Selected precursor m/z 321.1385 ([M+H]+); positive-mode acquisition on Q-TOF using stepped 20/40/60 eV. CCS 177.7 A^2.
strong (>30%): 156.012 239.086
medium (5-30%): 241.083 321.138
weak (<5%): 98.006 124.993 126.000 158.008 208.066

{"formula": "C15H20N4O2S", "precursor_ion": "C15H21N4O2S+", "smiles": "COCc1nc(C(=O)N2CCCC2Cn2cc(C)cn2)cs1", "name": "2-(methoxymethyl)-4-{2-[(4-methyl-1H-pyrazol-1-yl)methyl]pyrrolidine-1-carbonyl}-1,3-thiazole"}
